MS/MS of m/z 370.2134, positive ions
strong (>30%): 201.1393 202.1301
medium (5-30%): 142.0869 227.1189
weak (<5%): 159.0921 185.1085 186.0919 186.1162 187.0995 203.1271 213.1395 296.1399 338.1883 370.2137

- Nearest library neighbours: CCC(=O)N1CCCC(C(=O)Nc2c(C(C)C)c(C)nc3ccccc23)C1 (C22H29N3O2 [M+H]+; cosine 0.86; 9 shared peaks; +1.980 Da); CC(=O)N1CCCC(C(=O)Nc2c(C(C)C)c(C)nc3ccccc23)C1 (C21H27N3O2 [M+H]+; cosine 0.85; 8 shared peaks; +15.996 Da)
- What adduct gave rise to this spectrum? [M+H]+
- Monoisotopic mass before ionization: 369.2052
- what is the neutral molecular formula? C21H27N3O3
- Proposed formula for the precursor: C21H28N3O3+
- Which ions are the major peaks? 227.1189 C14H15N2O+; 201.1393 C13H17N2+; 186.1162 C12H14N2+; 185.1085 C12H13N2+; 142.0869 C7H12NO2+
- Which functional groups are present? amide, methoxy, carbamate, benzene ring, pyridine, piperidine
- Compound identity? methyl 3-{[2-methyl-3-(propan-2-yl)quinolin-4-yl]carbamoyl}piperidine-1-carboxylate
- Connectivity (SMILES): COC(=O)N1CCCC(C(=O)Nc2c(C(C)C)c(C)nc3ccccc23)C1
- Instrument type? Bruker timsTOF Pro 2
- CE: 40 eV
- Collision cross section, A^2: 187.2
